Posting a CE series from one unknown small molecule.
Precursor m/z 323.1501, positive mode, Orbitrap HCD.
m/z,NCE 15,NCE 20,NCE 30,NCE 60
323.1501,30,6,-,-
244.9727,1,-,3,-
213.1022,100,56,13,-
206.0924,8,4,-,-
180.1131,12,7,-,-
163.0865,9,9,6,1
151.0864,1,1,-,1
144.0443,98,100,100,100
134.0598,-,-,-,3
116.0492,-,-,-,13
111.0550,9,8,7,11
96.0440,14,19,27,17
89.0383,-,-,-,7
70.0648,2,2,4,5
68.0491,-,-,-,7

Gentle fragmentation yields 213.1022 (C13H13N2O+) as the main ion, while stronger fragmentation makes 144.0443 (C9H6NO+) the main ion.
Q: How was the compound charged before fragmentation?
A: [M+H]+
Q: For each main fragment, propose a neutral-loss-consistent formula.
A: 213.1022 C13H13N2O+; 180.1131 C9H14N3O+; 144.0443 C9H6NO+; 116.0492 C8H6N+; 111.0550 C5H7N2O+; 96.0440 C5H6NO+
Q: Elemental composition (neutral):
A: C18H18N4O2
Q: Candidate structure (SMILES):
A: Cc1ccc(OC2CCN(C(=O)c3cc4ccccc4[nH]3)C2)nn1
